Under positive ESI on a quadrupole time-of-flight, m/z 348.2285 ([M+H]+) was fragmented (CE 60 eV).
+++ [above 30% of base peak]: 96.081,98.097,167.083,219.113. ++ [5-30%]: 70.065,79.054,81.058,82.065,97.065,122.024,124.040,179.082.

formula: C19H29N3O3
smiles: c1(C(=O)N(C)C)ccc(OC2CCN(CC3CCOC3C)CC2)nc1
